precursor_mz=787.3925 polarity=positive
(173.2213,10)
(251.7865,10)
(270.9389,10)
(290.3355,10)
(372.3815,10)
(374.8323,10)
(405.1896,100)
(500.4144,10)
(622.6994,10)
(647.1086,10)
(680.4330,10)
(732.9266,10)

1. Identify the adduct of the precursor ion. [2M+Na]+
2. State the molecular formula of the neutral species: C21H26N4O3
3. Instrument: Bruker timsTOF Pro 2
4. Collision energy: 40 eV
5. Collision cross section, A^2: 223.1
